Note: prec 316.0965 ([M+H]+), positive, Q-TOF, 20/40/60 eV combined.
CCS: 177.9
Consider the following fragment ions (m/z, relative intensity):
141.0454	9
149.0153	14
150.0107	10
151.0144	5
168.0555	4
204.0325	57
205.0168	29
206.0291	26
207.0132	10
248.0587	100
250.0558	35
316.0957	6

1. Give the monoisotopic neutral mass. 315.0887
2. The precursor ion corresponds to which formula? C15H15ClN5O+
3. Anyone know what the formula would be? C15H14ClN5O
4. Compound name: 5-(2-chlorophenyl)-N-[2-(1H-imidazol-1-yl)ethyl]-1H-pyrazole-3-carboxamide
5. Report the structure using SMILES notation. O=C(NCCn1ccnc1)c1cc(-c2ccccc2Cl)[nH]n1
